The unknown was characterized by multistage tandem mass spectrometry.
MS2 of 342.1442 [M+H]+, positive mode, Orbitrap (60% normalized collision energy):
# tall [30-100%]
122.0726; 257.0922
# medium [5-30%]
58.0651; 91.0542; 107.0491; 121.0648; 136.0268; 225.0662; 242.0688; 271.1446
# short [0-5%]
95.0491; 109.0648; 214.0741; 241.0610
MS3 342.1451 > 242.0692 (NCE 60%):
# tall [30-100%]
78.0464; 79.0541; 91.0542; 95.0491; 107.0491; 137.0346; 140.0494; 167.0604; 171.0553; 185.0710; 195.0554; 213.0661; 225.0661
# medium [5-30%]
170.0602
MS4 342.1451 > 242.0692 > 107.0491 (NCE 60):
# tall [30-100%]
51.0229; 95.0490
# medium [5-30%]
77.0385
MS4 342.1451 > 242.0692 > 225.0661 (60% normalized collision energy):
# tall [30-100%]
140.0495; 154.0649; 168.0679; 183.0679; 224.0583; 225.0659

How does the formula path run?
C18H20N3O4+ -(C5H10NO)-> C13H10N2O3+ -(C6H3N2O2)-> C7H7O+
C18H20N3O4+ -(C5H10NO)-> C13H10N2O3+ -(HO)-> C13H9N2O2+
1. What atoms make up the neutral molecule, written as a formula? C18H19N3O4
2. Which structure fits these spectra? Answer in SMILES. CCC1NC(=O)N(c2ccc(Oc3ccc(C)c(OC)c3)nc2)C1=O
3. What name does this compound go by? AUT1
